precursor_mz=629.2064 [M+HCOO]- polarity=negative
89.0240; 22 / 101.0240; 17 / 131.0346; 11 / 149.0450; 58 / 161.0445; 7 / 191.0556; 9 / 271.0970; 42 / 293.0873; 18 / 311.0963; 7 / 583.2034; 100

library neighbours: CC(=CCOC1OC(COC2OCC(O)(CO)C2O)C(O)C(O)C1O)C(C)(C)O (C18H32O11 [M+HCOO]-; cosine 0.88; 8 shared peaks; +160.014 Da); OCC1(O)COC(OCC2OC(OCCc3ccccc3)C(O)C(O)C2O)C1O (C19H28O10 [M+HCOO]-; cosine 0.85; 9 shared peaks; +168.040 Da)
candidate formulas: C28H25F5N8O (+1.8 ppm), C31H24F4N8 (+3.8 ppm), C27H36O14 (-4.0 ppm), C14H34F6N10O4S2 (-4.8 ppm); 337 CHNOPSFCl formulas within 5 ppm
formula: C27H36O14
precursor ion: C28H37O16-
smiles: COc1c2c(cc3oc(C)cc(=O)c13)OC(C(C)(C)OC1OC(COC3OCC(O)(CO)C3O)C(O)C(O)C1O)C2
instrument: Orbitrap ID-X
collision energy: NCE 20
